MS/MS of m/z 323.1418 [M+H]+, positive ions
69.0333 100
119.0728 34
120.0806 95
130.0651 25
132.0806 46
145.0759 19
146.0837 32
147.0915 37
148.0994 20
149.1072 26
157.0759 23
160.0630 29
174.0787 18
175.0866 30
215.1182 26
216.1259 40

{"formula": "C16H22N2O3S", "smiles": "CC(C)S(=O)(=O)Nc1ccc2c(c1)CN(C(=O)C1CC1)CC2", "instrument": "Orbitrap ID-X", "collision_energy": "NCE 60"}
